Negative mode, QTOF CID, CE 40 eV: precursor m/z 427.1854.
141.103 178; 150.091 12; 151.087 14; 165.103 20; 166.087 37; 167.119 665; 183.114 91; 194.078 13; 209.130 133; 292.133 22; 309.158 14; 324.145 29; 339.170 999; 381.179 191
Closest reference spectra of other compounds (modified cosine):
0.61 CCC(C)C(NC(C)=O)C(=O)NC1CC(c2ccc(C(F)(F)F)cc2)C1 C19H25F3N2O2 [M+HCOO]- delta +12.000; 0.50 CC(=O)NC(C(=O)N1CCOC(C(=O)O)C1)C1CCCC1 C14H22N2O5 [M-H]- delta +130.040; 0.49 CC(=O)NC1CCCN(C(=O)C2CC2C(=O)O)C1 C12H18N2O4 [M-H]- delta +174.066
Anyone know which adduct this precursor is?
[M+HCOO]-
Possible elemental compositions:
C15H31FN4O2S2 (-0.1 ppm), C20H25F3N2O2 (+1.0 ppm), C17H34O5S2 (+6.4 ppm), C23H22N6 (-8.9 ppm), C19H33ClF2OS (-9.6 ppm); 70 CHNOPSFCl formulas within 10 ppm
So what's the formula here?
C20H25F3N2O2
What's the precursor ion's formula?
C21H26F3N2O4-
Does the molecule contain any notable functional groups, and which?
amide, benzene ring, trifluoromethyl
Give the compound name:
(2R)-3-cyclobutyl-2-acetamido-N-[(1r,3r)-3-[4-(trifluoromethyl)phenyl]cyclobutyl]propanamide
Inferred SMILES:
C1(CC(NC(C)=O)C(=O)NC2CC(c3ccc(C(F)(F)F)cc3)C2)CCC1
